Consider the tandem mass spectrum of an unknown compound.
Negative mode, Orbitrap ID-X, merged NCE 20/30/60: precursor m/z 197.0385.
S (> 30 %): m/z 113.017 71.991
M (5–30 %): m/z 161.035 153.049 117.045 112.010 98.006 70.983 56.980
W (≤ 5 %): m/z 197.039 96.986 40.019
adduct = [M-H]-
formula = C8H10N2O2S
smiles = O=C(O)c1c(C)nsc1NC1CC1
name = 5-(cyclopropylamino)-3-methyl-1,2-thiazole-4-carboxylic acid
